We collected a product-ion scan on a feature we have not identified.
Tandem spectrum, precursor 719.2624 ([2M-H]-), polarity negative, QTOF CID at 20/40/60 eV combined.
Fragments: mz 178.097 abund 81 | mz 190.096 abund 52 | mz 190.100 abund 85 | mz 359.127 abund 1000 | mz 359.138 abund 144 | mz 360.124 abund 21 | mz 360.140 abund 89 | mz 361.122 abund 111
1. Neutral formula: C18H21ClN4O2
2. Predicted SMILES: c1(C)ccc(C(=O)N2CCCC(c3n[nH]cc3NC(C)=O)C2)cc1Cl
